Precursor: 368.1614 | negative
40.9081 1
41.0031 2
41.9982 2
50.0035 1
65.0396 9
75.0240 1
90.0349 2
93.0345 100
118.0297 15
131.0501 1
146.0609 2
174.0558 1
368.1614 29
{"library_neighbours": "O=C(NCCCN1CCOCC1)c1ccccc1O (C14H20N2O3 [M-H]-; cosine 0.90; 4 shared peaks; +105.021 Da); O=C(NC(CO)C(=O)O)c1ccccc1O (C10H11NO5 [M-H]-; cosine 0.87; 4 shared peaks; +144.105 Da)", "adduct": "[M-H]-", "formula": "C20H23N3O4", "fragments": "118.0297 C7H4NO-; 93.0345 C6H5O-; 65.0396 C5H5-", "diagnostic_ions": "41.9982 = cyanate", "groups": "imide, nitrile, urea, benzene ring", "smiles": "c12ccccc1C1(CCO2)NC(=O)N(CCCC2(C#N)CCOCC2)C1=O", "instrument": "Orbitrap ID-X, MSn scans merged into one pseudo-MS2", "collision_energy": "stepped or merged NCE 20/40/45/60"}
